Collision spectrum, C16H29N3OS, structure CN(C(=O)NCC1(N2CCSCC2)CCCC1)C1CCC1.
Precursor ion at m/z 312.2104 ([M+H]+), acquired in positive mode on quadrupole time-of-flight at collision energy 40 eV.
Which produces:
Dominant (over 30%): 112.076 [C6H10NO+],104.054 [C4H10NS+],209.166 [C12H21N2O+]
Intermediate (5 to 30%): 84.082 [C5H10N+],86.097 [C5H12N+],81.071 [C6H9+]
Minor (up to 5%): 227.122 [C11H19N2OS+],76.022 [C2H6NS+],98.097 [C6H12N+],129.103 [C6H13N2O+]
